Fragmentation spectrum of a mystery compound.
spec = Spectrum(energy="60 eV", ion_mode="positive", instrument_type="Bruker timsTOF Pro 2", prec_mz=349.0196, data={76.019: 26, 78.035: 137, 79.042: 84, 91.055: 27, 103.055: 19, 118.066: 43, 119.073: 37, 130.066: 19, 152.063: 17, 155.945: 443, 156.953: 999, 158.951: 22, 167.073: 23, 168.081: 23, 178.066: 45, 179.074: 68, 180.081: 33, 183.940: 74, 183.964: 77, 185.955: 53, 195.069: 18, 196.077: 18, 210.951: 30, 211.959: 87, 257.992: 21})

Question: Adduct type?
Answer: [M+H]+
Question: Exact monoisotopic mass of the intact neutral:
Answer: 348.0110
Question: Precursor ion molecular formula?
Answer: C15H14BrN2O3+
Question: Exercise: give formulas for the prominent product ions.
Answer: 211.959 C7H5BrN2O+, 185.955 C6H5BrNO+, 183.964 C6H5BrN2+, 183.940 C6H3BrNO+, 156.953 C5H4BrN+, 155.945 C5H3BrN+, 79.042 C5H5N+, 78.035 C5H4N+
Question: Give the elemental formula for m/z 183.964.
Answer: C6H5BrN2+
Question: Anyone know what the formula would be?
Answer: C15H13BrN2O3
Question: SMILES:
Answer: O=C(NC(Cc1ccccc1)C(=O)O)c1cncc(Br)c1
